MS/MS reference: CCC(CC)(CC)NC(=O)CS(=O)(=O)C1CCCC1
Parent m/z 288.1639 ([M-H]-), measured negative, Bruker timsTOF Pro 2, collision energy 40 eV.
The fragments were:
Ion m/z	INTENSITY
63.9630	34
78.9863	100
147.0471	7
156.1406	5
